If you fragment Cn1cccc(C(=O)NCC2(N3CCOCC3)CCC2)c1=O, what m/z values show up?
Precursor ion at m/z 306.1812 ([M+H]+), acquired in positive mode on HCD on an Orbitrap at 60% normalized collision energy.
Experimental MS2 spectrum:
low [≤ 5 %]: 80.0491, 88.0754, 96.0441, 154.1225, 201.1028
mid [5–30 %]: 126.0912, 135.0552
high [> 30 %]: 136.0392, 154.0498
